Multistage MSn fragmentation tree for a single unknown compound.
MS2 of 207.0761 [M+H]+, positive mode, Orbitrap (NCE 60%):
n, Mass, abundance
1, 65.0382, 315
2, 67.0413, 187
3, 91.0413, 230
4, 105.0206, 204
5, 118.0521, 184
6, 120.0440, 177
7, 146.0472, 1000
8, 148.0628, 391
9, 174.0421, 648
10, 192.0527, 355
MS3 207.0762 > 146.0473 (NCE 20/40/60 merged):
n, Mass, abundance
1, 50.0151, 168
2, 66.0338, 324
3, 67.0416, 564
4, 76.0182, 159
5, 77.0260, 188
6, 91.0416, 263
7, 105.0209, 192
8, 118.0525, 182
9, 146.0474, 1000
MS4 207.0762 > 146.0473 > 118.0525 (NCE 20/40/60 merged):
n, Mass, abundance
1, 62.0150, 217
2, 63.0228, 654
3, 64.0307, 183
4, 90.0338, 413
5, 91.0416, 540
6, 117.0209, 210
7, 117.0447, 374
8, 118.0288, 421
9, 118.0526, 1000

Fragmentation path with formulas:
C10H11N2O3+ -(C2H5O2)-> C8H6N2O+ -(CO)-> C7H6N2+
formula	C10H10N2O3
name	2-(Dimethylamino)-1,3-benzoxazole-7-carboxylic acid
smiles	n1c(N(C)C)oc2c(C(=O)O)cccc12
